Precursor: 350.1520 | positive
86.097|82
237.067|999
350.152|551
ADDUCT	[M+H]+
NEUTRAL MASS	349.1436
FORMULA	C15H22F3N3OS
DIAGNOSTIC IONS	86.097 = leucine/isoleucine immonium
NAME	(2S)-2-amino-4-methyl-1-{3-[4-(trifluoromethyl)-1,3-thiazol-2-yl]piperidin-1-yl}pentan-1-one
SMILES	CC(C)CC(N)C(=O)N1CCCC(c2nc(C(F)(F)F)cs2)C1
INSTRUMENT	Bruker timsTOF Pro 2
COLLISION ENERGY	20 eV
CCS	172.3
